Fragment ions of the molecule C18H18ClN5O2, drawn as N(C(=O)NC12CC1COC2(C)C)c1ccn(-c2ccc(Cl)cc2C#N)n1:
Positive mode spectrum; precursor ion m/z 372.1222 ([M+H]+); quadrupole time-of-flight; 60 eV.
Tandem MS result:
{202.0178, 38}, {190.0175, 28}, {175.0062, 29}, {163.0067, 42}, {157.0639, 25}, {142.0533, 26}, {110.0970, 100}, {95.0732, 64}, {94.0659, 47}, {93.0704, 61}, {91.0547, 67}, {77.0396, 52}
